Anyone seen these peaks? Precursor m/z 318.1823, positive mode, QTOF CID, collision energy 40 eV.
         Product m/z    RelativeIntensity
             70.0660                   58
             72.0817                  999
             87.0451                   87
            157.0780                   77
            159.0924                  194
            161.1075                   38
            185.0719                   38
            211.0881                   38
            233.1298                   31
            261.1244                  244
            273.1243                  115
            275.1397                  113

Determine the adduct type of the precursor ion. [M+H]+
Annotate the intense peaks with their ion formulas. 275.1397 C15H19N2O3+; 273.1243 C15H17N2O3+; 261.1244 C14H17N2O3+; 159.0924 C10H11N2+; 72.0817 C4H10N+
Elemental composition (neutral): C17H23N3O3
State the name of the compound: N-{1-[2-(dimethylamino)ethyl]-1H-indol-6-yl}-1,4-dioxane-2-carboxamide
Propose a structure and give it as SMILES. CN(C)CCn1ccc2ccc(NC(=O)C3COCCO3)cc21
